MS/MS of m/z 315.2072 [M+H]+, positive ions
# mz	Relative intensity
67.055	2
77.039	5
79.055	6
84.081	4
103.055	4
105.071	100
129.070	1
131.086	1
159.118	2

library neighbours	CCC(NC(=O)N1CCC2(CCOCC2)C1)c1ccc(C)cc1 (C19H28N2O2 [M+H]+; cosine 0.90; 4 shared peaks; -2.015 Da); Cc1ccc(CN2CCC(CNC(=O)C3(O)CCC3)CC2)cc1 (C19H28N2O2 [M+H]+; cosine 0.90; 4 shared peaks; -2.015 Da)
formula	C19H26N2O2
fragments	105.071 C8H9+, 103.055 C8H7+, 84.081 C5H10N+, 79.055 C6H7+, 77.039 C6H5+
smiles	Cc1cccc(C2(C(=O)N3CCCC(C(N)=O)C3)CCCC2)c1
instrument	Bruker timsTOF Pro 2
collision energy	60 eV
ccs	173.0
